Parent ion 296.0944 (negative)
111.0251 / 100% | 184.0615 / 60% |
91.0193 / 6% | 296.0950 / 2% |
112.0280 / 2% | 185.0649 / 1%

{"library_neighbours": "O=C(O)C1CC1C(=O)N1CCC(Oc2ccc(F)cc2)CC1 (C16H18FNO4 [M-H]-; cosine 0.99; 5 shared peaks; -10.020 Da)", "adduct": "[M-H]-", "formula": "C14H16FNO5", "fragments": "184.0615 C8H10NO4-, 111.0251 C6H4FO-, 91.0193 C6H3O-", "smiles": "O=C(O)C1CN(C(=O)CCOc2ccccc2F)CCO1", "instrument": "Bruker timsTOF Pro 2", "collision_energy": "20/40/60 eV combined", "ccs": "165.6"}
